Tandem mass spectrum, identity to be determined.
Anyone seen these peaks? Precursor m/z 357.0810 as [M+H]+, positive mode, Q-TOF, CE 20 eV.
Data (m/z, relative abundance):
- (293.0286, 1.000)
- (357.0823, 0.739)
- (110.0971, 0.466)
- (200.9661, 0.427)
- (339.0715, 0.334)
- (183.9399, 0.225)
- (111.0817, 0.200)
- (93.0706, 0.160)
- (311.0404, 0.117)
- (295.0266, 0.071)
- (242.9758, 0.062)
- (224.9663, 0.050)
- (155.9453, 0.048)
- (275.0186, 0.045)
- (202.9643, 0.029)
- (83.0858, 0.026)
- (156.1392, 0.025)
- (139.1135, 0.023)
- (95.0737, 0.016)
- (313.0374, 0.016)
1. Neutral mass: 356.0736
2. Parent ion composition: C15H22BrN2O3+
3. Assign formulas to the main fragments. 293.0286 C13H14BrN2O+, 200.9661 C6H6BrN2O+, 110.0971 C7H12N+
4. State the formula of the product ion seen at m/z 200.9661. C6H6BrN2O+
5. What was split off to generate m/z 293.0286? C2H8O2
6. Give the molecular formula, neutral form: C15H21BrN2O3
7. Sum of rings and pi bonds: 6
8. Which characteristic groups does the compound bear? amide, alcohol, pyridine, aryl bromide
9. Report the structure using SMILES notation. CCOC1CC(CO)(NC(=O)c2ccc(Br)cn2)C1(C)C
